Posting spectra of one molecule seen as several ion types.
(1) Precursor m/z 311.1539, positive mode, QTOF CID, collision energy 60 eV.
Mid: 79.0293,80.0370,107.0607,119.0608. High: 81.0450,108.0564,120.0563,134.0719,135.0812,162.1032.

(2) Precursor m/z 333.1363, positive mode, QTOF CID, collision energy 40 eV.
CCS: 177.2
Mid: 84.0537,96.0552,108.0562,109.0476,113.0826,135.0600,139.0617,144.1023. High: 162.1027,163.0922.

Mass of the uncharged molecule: 310.1466 from 311.1539 as [M+H]+; 310.1471 from 333.1363 as [M+Na]+.
Which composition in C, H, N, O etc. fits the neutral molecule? C14H22N4O2S
What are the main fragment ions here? from the [M+H]+ precursor, 162.1032 C9H12N3+, 134.0719 C7H8N3+, 120.0563 C6H6N3+, 108.0564 C5H6N3+, 81.0450 C4H5N2+
Structure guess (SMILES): O=S(=O)(NC1CCCC1)C1CCCN(c2cnccn2)C1
